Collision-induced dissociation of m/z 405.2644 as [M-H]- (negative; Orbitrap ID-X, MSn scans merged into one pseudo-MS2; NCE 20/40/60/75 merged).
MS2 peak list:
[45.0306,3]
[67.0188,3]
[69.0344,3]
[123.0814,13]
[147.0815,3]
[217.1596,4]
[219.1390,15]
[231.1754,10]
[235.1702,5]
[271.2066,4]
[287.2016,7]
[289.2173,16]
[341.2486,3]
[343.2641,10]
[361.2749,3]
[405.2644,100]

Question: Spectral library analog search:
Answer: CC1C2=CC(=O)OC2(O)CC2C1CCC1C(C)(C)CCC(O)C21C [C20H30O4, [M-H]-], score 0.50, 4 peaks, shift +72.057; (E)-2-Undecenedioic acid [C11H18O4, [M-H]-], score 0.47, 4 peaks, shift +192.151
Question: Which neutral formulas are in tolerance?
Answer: C22H40F2O2S (-0.1 ppm), C24H38O5 (-0.6 ppm), C19H39ClN4O3 (+1.5 ppm); 15 CHNOPSFCl formulas within 5 ppm
Question: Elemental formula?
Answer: C24H38O5
Question: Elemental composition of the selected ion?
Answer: C24H37O5-
Question: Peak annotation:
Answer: 343.2641 C23H35O2-, 289.2173 C19H29O2-, 231.1754 C16H23O-, 219.1390 C14H19O2-, 123.0814 C8H11O-
Question: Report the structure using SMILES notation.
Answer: CC(CCC(=O)O)C1CCC2C3C(=O)CC4CC(O)CCC4(C)C3CC(O)C12C
Question: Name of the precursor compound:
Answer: 3alpha,12alpha-Dihydroxy-7-ketocholanic acid
